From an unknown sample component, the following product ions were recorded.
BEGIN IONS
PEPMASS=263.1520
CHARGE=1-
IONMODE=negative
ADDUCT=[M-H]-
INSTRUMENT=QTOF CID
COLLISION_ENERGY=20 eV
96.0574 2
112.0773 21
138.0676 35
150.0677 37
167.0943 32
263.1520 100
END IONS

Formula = C13H20N4O2
Smiles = Cn1cc(NC(=O)CCNC(=O)C2CCCC2)cn1
Name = 3-(cyclopentylformamido)-N-(1-methyl-1H-pyrazol-4-yl)propanamide
